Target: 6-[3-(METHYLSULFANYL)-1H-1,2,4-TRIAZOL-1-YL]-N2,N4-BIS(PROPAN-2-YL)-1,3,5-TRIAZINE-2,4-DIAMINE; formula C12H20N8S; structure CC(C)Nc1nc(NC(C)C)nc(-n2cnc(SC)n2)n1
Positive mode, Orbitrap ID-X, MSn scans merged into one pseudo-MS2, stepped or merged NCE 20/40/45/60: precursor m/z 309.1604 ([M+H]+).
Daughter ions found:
m/z = 309.161, 267.114, 225.067, 208.040, 198.055, 194.115, 183.045, 158.049, 156.033, 152.093, 152.068, 137.057, 128.056, 116.027, 110.071, 110.046, 89.016, 86.035, 68.024, 43.029
I(rel) = 100, 22, 27, 9, 7, 3, 18, 5, 2, 6, 9, 22, 4, 4, 5, 15, 9, 2, 25, 5
ion = C12H21N8S+, C9H15N8S+, C6H9N8S+, C6H6N7S+, -, -, -, -, -, C6H10N5+, -, -, -, C3H6N3S+, -, -, -, -, C2H2N3+, -
